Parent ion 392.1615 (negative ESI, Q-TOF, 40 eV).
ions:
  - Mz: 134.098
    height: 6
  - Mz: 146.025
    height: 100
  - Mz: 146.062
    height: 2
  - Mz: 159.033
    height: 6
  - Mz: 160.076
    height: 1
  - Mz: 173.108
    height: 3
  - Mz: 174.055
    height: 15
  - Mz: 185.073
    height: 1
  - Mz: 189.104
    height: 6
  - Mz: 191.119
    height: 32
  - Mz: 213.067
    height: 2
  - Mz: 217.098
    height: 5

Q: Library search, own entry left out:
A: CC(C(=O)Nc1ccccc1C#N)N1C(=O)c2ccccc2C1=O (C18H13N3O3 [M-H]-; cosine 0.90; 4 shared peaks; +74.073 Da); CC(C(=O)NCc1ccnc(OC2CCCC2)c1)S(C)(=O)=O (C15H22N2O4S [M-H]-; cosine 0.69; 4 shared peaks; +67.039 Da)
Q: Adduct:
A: [M-H]-
Q: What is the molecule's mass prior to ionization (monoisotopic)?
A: 393.1689
Q: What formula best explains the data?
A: C22H23N3O4
Q: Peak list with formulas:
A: 217.098 C12H13N2O2-, 191.119 C11H15N2O-, 189.104 C11H13N2O-, 174.055 C10H8NO2-, 173.108 C11H13N2-, 159.033 C9H5NO2-, 146.025 C8H4NO2-, 134.098 C9H12N-
Q: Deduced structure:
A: Cc1cc(C)c(NC(=O)CNC(=O)C(C)N2C(=O)c3ccccc3C2=O)c(C)c1
